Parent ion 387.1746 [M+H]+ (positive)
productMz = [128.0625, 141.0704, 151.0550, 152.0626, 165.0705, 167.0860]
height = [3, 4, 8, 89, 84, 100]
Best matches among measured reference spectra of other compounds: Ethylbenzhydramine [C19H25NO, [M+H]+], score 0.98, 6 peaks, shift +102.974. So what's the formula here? C21H26N2O3S. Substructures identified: sulfone; alcohol; tertiary amine; benzene ring; piperazine. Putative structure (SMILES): O=S1(=O)CC(O)C(N2CCN(C(c3ccccc3)c3ccccc3)CC2)C1. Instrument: Bruker timsTOF Pro 2. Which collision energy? 60 eV. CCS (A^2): 192.7.
